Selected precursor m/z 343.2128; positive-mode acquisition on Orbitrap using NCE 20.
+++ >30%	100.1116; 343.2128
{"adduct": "[M+H]+", "candidate_formulas": "C19H26N4O2 (-0.2 ppm), C19H34OS2 (+1.2 ppm), C11H30N6O4S (+1.8 ppm), C14H27ClN8 (+2.3 ppm), C18H30O6 (+3.8 ppm); 18 CHNOPSFCl formulas within 5 ppm", "formula": "C19H26N4O2", "smiles": "CCOC(=O)c1c(C)nc2n(CCN(CC)CC)c3ccccc3n12", "name": "ethyl 9-[2-(diethylamino)ethyl]-2-methyl-9H-imidazo[1,2-a]benzimidazole-3-carboxylate"}
